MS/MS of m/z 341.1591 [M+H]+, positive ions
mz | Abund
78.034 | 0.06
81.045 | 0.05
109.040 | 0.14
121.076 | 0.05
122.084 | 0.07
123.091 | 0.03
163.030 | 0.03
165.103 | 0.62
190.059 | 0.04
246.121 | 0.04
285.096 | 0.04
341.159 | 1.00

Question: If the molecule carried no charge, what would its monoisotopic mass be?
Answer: 340.1511
Question: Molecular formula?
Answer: C16H19F3N4O
Question: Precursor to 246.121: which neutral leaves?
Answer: C5H5NO
Question: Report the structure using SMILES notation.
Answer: Cn1nc(C(C)(C)C)cc1C(=O)N(CC(F)(F)F)c1ccccn1
Question: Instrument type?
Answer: Bruker timsTOF Pro 2
Question: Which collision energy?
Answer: stepped 20/40/60 eV
Question: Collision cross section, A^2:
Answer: 174.2
